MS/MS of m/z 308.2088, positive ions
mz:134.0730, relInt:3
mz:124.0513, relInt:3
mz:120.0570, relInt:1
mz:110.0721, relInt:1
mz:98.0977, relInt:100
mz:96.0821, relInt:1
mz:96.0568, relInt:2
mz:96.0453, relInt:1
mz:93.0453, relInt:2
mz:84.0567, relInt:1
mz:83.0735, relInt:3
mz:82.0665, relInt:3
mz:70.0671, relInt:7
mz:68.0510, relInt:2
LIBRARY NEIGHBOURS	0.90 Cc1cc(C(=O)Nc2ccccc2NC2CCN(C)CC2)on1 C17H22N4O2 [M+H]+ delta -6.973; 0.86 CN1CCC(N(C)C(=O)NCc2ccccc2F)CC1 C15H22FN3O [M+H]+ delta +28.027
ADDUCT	[M+H]+
FORMULA	C15H25N5O2
SMILES	CCN(CC(=O)N1CC(OC)CC1c1nc(C)n[nH]1)C1CC1
INSTRUMENT	Bruker timsTOF Pro 2
COLLISION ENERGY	60 eV
CCS	173.1
